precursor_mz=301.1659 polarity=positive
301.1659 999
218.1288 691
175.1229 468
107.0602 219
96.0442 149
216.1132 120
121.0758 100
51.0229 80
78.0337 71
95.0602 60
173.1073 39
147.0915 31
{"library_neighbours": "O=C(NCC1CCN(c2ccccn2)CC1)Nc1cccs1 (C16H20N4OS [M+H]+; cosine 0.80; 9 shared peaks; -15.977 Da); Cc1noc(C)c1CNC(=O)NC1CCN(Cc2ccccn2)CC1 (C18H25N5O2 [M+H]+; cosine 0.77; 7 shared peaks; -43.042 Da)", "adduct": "[M+H]+", "neutral_mass": "300.1586", "formula": "C16H20N4O2", "precursor_ion": "C16H21N4O2+", "smiles": "Cc1cc(C(=O)NCC2CCN(c3ccccn3)CC2)no1", "instrument": "Orbitrap ID-X, MSn scans merged into one pseudo-MS2", "collision_energy": "merged NCE 20/40/45/60"}
